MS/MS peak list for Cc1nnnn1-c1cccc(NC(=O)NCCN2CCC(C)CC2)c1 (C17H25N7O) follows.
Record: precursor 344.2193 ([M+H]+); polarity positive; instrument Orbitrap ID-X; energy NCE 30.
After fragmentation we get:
m/e,RelativeIntensity
217.1084,100.0
126.1273,56.3
86.0960,29.5
143.1539,29.4
169.1333,28.1
174.0660,11.4
44.0492,3.8
148.0867,3.5
109.0390,3.1
120.0439,2.6
